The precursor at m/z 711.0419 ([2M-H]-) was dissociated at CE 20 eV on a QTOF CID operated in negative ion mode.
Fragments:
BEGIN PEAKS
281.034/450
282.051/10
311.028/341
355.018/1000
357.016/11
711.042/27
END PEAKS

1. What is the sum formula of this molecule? C15H8F4N2O2S
2. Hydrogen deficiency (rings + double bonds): 11
3. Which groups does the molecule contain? carboxylic acid, nitrile, thioether, benzene ring, pyridine, trifluoromethyl, aryl fluoride
4. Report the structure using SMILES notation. N#Cc1c(C(F)(F)F)cc(-c2ccc(F)cc2)nc1SCC(=O)O
